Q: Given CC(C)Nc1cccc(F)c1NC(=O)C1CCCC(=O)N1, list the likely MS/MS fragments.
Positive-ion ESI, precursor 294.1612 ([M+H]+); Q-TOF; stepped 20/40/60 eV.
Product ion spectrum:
BEGIN PEAKS
98.061;1.00
234.104;0.76
276.152;0.59
294.162;0.40
169.114;0.37
127.067;0.33
217.078;0.28
137.051;0.23
189.082;0.15
252.115;0.12
70.066;0.10
175.067;0.08
107.061;0.07
110.040;0.06
174.059;0.05
179.098;0.04
259.125;0.03
83.030;0.03
126.059;0.03
187.067;0.02
END PEAKS
Ion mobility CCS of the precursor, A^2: 167.2
